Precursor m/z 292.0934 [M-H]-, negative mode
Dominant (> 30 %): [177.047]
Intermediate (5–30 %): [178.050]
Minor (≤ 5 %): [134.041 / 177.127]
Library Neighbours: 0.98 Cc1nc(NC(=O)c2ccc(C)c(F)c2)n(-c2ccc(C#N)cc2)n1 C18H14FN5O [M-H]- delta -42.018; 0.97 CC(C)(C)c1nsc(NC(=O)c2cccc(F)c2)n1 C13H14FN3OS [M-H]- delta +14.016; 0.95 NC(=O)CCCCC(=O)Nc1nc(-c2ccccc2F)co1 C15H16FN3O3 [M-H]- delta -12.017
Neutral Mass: 293.0998
Formula: C14H16FN3OS
Smiles: Cc1cc(C(=O)Nc2nc(C(C)(C)C)ns2)ccc1F
Name: N-(3-tert-butyl-1,2,4-thiadiazol-5-yl)-4-fluoro-3-methylbenzamide
Instrument: Bruker timsTOF Pro 2
Collision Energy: 40 eV
Ccs: 174.1
